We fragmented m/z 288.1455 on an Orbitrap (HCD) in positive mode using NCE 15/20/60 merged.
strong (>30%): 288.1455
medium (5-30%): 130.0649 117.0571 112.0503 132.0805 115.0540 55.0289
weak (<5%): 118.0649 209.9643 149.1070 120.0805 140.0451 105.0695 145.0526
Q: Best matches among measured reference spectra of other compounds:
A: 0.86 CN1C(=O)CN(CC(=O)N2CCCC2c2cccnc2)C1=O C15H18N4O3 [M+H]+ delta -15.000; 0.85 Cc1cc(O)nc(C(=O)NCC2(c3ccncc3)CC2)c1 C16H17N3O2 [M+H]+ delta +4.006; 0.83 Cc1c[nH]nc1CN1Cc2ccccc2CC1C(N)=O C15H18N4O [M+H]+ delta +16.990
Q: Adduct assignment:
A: [M+H]+
Q: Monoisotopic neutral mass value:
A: 287.1382
Q: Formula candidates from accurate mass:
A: C14H17N5O2 (0.0 ppm), C10H22FNO7 (+0.7 ppm), C14H25NOS2 (+1.6 ppm), C11H21ClF3N3 (+2.1 ppm), C11H18FN5O3 (-4.0 ppm); 10 CHNOPSFCl formulas within 5 ppm
Q: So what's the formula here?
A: C14H17N5O2
Q: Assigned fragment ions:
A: 132.0805 C9H10N+; 130.0649 C9H8N+; 118.0649 C8H8N+; 117.0571 C8H7N+; 115.0540 C9H7+; 112.0503 C4H6N3O+
Q: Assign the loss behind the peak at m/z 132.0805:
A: C5H8N4O2
Q: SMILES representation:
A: Cn1cnn(CC(=O)N2CCCC2c2cccnc2)c1=O
